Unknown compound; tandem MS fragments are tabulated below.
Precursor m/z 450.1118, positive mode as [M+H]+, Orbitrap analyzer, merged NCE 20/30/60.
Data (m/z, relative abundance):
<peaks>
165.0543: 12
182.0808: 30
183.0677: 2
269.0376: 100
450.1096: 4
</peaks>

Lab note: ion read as [M+H]+, so M = 450.1118 - 1.0073 = 449.1045 Da.
formula_candidates=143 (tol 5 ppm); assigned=C23H19N3O5S; error=0.0 ppm; rdbe=16
Sub-formulas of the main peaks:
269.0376 C14H9N2O2S+, loss of C9H11NO3
182.0808 C9H12NO3+, loss of C14H8N2O2S
165.0543 C9H9O3+, loss of C14H11N3O2S
Formula C23H19N3O5S - structure COc1cccc(OC)c1C(=O)NC(=S)Nc1ccc(-c2nc3ccccc3o2)c(O)c1.
